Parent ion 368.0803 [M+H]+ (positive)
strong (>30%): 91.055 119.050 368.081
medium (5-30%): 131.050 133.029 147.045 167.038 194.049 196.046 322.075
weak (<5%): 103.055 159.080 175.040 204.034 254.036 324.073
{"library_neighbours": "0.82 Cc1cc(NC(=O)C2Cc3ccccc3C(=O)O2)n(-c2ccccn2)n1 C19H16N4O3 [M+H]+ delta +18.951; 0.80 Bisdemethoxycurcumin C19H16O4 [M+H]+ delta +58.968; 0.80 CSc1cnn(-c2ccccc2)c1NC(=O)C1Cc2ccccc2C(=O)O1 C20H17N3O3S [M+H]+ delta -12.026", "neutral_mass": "367.0724", "formula": "C19H14ClN3O3", "precursor_ion": "C19H15ClN3O3+", "groups": "lactone, amide, benzene ring, pyrazole, aryl chloride", "smiles": "O=C1OC(C(=O)Nc2cc(Cl)ccc2-n2cccn2)Cc2ccccc21", "instrument": "Bruker timsTOF Pro 2", "collision_energy": "20/40/60 eV combined", "ccs": "180.2"}
